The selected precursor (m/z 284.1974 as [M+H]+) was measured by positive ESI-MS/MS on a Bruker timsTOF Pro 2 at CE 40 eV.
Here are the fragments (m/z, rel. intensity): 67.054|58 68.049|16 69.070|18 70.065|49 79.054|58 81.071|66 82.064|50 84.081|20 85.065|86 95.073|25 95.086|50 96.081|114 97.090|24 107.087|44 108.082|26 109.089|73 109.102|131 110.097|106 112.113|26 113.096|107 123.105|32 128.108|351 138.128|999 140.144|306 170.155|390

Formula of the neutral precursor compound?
C14H25N3O3
Give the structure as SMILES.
n1oc(CN2CCCC2(CCC)COC)nc1COC
